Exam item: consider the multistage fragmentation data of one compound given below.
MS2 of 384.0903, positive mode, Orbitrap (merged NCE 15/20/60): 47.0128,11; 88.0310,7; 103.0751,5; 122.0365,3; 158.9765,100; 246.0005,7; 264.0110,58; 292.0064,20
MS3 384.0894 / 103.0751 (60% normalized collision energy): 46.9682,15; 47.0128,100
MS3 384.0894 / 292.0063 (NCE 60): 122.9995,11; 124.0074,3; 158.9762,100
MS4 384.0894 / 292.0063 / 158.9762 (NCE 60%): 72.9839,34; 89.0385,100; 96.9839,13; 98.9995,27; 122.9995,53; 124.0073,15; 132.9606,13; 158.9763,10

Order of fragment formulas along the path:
C15H25Cl2NO4P+, minus C10H14Cl2NO2P gives C5H11O2+
C15H25Cl2NO4P+, minus C4H12O2 gives C11H13Cl2NO2P+, minus C4H8NO2P gives C7H5Cl2+
{"adduct": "[M+H]+", "formula": "C15H24Cl2NO4P", "class": "Benzene and substituted derivatives / Halobenzenes", "smiles": "CCOC(OCC)P(=O)(O)CCCNCc1ccc(Cl)c(Cl)c1"}
